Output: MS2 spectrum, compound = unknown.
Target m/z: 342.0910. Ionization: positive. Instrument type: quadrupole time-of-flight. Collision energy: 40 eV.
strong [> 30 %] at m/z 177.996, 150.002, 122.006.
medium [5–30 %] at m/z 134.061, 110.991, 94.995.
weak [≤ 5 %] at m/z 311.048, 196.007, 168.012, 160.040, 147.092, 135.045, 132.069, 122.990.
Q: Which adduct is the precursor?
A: [M+H]+
Q: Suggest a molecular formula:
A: C17H15N3O3S
Q: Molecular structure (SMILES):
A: CNC(=O)c1ccc(NC(=O)c2ncoc2-c2cccs2)c(C)c1
Q: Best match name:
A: N-[2-methyl-4-(methylcarbamoyl)phenyl]-5-(thiophen-2-yl)-1,3-oxazole-4-carboxamide
